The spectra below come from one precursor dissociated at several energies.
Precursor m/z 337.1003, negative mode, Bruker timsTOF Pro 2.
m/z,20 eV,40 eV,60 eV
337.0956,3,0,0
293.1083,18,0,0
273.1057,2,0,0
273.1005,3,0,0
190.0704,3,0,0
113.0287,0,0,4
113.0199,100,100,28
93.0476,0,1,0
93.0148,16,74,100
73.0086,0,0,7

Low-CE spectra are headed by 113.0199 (C6H3F2-); high-CE spectra are headed by 93.0148 (C6H2F-).
How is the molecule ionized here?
[M-H]-
Top-ranked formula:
C16H16F2N2O4
Compound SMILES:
O=C(c1c(F)cccc1F)N1CCN(C(=O)C2(C(=O)O)CC2)CC1
State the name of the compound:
1-[4-(2,6-difluorobenzoyl)piperazine-1-carbonyl]cyclopropane-1-carboxylic acid
